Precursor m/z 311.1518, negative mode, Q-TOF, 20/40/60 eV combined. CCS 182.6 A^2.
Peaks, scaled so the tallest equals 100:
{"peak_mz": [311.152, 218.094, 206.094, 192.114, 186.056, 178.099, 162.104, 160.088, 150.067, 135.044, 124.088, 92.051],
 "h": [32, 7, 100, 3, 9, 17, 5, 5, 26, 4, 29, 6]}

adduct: [M-H]-
neutral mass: 312.1586
precursor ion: C17H19N4O2-
fragments: 206.094 C10H12N3O2-, 150.067 C7H8N3O-, 124.088 C6H10N3-
formula: C17H20N4O2
rdbe: 10
groups: amide, lactam, benzene ring, pyrazole
smiles: CCc1[nH]nc(NC(=O)C2CC(=O)N(c3ccccc3)C2)c1C
